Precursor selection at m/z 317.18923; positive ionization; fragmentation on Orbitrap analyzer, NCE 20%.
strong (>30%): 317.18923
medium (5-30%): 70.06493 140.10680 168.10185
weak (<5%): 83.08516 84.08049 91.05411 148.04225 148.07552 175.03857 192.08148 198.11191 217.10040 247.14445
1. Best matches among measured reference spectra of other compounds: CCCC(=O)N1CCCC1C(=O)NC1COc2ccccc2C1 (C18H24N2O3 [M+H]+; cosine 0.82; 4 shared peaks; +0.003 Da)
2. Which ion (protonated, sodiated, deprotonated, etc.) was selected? [M+H]+
3. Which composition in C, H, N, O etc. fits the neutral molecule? C15H28N2O3S
4. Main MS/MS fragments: 217.10040 C9H17N2O2S+; 140.10680 C8H14NO+; 70.06493 C4H8N+
5. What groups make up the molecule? tertiary amine; sulfonamide; piperidine; morpholine
6. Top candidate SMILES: O=S(=O)(C1CCCCC1)N1CCC(N2CCOCC2)CC1
